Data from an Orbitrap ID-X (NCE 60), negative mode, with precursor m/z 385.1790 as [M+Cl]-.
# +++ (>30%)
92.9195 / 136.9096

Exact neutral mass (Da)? 350.2093. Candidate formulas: C20H30O5 (+0.8 ppm), C14H23FN10 (+1.4 ppm), C11H24F2N10O (-1.9 ppm), C17H31FO6 (-2.5 ppm), C21H31FOS (+4.7 ppm); 15 CHNOPSFCl formulas within 5 ppm. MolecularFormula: C20H30O5.
